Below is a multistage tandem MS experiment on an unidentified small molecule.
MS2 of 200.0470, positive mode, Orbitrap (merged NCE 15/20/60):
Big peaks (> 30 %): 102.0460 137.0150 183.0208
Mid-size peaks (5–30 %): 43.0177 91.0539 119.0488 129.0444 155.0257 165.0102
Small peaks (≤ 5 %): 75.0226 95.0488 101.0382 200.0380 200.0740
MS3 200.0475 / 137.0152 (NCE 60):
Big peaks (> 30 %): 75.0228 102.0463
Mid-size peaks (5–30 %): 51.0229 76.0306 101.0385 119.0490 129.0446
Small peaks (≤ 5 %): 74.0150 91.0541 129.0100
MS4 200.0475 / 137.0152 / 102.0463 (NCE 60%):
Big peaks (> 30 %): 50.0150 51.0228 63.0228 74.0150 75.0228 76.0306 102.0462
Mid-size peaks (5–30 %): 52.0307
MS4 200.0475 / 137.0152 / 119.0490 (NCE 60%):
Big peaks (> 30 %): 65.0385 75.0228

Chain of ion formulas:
C9H11ClNO2+, minus CH5NO2 gives C8H6Cl+, minus Cl gives C8H6+
{"adduct": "[M+H]+", "formula": "C9H10ClNO2", "smiles": "CC(N)(C(=O)O)c1ccc(Cl)cc1"}
